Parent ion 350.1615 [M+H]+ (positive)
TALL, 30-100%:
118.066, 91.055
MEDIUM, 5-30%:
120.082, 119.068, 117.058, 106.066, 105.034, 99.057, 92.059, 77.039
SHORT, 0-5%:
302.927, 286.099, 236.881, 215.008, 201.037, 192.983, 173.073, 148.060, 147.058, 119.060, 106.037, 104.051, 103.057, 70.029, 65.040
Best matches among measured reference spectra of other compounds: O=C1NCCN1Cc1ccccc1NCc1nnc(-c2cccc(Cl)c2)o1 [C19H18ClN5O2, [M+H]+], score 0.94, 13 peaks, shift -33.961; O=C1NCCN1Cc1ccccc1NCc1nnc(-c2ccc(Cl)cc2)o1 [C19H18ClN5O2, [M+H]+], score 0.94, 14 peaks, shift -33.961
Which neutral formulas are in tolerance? C19H19N5O2 (+1.0 ppm), C15H24FNO7 (+1.6 ppm), C8H22ClF2N9O2 (-3.1 ppm), C9H26ClFN7O2P (-4.6 ppm), C14H19F4N5O (+4.7 ppm); 54 CHNOPSFCl formulas within 10 ppm
What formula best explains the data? C19H19N5O2
Formula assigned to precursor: C19H20N5O2+
2D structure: O=C1NCCN1Cc1ccccc1NCc1nnc(-c2ccccc2)o1
Instrument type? Bruker timsTOF Pro 2
CE: 60 eV
Collision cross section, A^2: 254.2
